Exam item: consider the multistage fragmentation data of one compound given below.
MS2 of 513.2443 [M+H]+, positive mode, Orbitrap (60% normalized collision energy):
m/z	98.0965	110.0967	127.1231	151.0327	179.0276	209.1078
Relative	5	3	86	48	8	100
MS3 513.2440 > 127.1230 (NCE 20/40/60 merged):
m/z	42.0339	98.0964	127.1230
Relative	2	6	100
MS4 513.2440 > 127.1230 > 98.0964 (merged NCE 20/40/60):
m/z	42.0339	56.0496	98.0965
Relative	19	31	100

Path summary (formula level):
C29H33N6OS+ -(C22H18N4OS)-> C7H15N2+ -(CH3N)-> C6H12N+
Q: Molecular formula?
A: C29H32N6OS
Q: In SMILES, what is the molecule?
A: Cc1cc(-c2ccc3c(c2)CCC3N2CC3(CCN(C(=O)Cc4cn5cc(C)sc5n4)CC3)C2)ncn1
